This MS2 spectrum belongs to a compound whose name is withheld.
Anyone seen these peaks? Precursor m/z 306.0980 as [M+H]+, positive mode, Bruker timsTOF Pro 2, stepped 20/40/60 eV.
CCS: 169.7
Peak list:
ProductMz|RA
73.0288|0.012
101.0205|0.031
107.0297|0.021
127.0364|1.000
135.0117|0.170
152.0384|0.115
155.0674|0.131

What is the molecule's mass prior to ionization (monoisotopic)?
305.0897
Precursor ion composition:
C13H18F2NO3S+
Identify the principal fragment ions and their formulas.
155.0674 C9H9F2+; 152.0384 C4H10NO3S+; 135.0117 C4H7O3S+; 127.0364 C7H5F2+
Precursor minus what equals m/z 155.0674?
C4H9NO3S
Anyone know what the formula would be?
C13H17F2NO3S
Groups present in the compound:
amide; benzene ring; aryl fluoride
Identify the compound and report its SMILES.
CCC(NC(=O)CCS(C)(=O)=O)c1cc(F)ccc1F
